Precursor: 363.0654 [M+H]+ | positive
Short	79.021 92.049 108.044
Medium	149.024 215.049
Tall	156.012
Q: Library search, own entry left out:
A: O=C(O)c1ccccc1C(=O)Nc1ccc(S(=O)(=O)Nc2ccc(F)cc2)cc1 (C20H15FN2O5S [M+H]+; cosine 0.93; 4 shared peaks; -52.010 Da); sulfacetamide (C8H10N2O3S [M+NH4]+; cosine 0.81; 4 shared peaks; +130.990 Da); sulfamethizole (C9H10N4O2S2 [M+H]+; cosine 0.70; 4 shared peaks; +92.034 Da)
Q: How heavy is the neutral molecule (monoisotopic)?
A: 362.0573
Q: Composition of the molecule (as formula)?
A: C16H14N2O6S
Q: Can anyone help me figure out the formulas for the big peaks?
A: 156.012 C6H6NO2S+; 149.024 C8H5O3+
Q: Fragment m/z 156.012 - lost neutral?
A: C10H9NO4
Q: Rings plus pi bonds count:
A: 11
Q: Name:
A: Phthalylsulfacetamide
Q: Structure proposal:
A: CC(=O)NS(=O)(=O)c1ccc(NC(=O)c2ccccc2C(=O)O)cc1
Q: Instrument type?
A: Orbitrap ID-X
Q: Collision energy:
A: 20% (normalized)
